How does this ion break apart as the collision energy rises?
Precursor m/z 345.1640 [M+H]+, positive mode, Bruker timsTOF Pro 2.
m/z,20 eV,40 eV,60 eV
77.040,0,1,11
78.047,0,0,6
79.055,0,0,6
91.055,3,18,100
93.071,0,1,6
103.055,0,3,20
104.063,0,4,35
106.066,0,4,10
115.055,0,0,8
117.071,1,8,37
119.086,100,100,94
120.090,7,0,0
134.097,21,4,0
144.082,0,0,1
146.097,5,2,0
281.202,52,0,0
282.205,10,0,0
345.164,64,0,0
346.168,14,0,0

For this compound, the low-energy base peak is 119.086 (C9H11+) and the high-energy base peak is 91.055 (C7H7+).
- Molecular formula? C19H24N2O2S
- What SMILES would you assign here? CCc1ccc(CS(=O)(=O)NCC2(c3ccccn3)CCC2)cc1
- Compound: 1-(4-ethylphenyl)-N-{[1-(pyridin-2-yl)cyclobutyl]methyl}methanesulfonamide
